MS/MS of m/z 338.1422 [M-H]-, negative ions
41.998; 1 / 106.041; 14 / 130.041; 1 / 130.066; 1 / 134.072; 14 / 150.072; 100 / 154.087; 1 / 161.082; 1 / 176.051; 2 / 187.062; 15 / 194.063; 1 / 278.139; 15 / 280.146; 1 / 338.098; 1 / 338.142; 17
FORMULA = C18H18FN5O
FRAGMENTS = 278.139 C16H16N5-, 187.062 C9H7N4O-, 150.072 C9H9FN-
RDBE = 12
SMILES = Cn1cc(-c2nn(C)cc2C(=O)Nc2ccc(F)c(C3CC3)c2)cn1
INSTRUMENT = Orbitrap ID-X
COLLISION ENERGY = 30% (normalized)
